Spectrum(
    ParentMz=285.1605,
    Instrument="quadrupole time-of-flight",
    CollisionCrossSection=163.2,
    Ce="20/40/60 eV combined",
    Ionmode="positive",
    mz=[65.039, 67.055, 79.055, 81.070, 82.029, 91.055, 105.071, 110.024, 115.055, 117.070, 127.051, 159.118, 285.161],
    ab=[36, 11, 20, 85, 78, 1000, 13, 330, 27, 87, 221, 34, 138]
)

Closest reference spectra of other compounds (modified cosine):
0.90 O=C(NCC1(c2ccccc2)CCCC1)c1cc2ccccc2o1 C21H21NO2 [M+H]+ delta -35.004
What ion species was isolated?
[M+H]+
Candidate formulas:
C10H20N8S (+0.2 ppm), C17H20N2O2 (+2.6 ppm), C9H25ClN6S (-6.2 ppm); 22 CHNOPSFCl formulas within 10 ppm
Molecular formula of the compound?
C17H20N2O2
Peaks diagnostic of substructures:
91.055 = benzyl/tropylium
SMILES:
O=C(Cc1ccon1)NCC1(Cc2ccccc2)CCC1
